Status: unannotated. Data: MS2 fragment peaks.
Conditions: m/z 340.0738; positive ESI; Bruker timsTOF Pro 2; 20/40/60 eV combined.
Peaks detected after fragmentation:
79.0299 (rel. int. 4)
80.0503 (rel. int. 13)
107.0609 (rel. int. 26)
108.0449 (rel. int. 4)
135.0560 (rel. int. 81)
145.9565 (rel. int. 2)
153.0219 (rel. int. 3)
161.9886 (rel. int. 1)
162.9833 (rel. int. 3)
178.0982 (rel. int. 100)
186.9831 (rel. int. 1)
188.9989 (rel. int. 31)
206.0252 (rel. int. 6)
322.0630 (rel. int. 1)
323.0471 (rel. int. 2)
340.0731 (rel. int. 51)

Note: [M+H]+ assumed; M = 340.0738 - 1.0073 = 339.0665 Da.
Formula: C14H15Cl2N5O, +3.4 ppm, RDBE 9 (one of 99 candidates at 10 ppm).
Assigned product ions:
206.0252 C7H10Cl2N3+, loss of C7H6N2O
188.9989 C7H7Cl2N2+, loss of C7H9N3O
178.0982 C9H12N3O+, loss of C5H4Cl2N2
135.0560 C7H7N2O+, loss of C7H9Cl2N3
107.0609 C6H7N2+, loss of C8H9Cl2N3O
79.0299 C4H3N2+, loss of C10H13Cl2N3O
The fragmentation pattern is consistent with CCc1ncncc1C(=O)NCCNc1ncc(Cl)cc1Cl, formula C14H15Cl2N5O.
